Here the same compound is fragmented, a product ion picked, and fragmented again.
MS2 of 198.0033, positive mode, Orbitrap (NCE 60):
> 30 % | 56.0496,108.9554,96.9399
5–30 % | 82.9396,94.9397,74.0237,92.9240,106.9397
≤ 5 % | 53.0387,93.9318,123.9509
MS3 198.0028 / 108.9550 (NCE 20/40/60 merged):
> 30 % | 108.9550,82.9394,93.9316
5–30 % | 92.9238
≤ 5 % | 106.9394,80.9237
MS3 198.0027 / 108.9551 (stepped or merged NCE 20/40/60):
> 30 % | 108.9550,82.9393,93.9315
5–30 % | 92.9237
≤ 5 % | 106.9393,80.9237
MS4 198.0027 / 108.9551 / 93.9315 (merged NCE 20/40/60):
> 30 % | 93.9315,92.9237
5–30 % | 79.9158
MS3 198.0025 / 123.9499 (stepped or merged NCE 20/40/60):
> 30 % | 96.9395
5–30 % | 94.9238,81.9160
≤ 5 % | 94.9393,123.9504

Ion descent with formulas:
C5H12NO2Se+, minus C3H7NO2 gives C2H5Se+, minus CH3 gives CH2Se+
1. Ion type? [M+H]+
2. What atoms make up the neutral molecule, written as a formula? C5H11NO2Se
3. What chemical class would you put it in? Carboxylic acids and derivatives / Amino acids, peptides, and analogues
4. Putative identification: L-selenomethionine
5. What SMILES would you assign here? C[Se]CCC(N)C(=O)O
6. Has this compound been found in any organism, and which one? Homo sapiens, Allium sativum
